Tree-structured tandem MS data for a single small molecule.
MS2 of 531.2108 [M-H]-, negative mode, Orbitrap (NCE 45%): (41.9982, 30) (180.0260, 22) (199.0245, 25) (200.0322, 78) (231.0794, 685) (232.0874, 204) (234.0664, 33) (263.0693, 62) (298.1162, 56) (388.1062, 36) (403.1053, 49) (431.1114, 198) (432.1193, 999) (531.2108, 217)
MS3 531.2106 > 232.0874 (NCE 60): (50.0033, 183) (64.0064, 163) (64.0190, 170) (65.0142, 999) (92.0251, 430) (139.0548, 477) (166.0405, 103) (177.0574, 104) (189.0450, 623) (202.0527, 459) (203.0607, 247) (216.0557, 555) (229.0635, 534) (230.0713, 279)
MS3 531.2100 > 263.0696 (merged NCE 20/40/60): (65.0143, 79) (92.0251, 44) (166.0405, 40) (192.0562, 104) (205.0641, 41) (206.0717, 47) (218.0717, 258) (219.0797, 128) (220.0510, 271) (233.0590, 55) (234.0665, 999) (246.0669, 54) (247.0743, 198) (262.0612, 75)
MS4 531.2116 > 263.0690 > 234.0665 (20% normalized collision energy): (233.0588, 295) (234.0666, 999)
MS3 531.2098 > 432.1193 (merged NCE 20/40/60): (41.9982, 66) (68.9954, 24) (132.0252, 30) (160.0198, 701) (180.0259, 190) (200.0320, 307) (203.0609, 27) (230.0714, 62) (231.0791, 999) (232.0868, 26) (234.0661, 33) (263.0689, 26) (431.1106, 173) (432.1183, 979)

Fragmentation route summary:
C29H26F3N6O- -(C14H16F3N3O)-> C15H10N3-
C29H26F3N6O- -(C14H16N6)-> C15H10F3O- -(CHO)-> C14H9F3-
FORMULA: C29H27F3N6O
SMILES: Cc1ccc(C(=O)Nc2ccc(CN3CCN(C)CC3)c(C(F)(F)F)c2)cc1C#Cc1cnc2[nH]ncc2c1
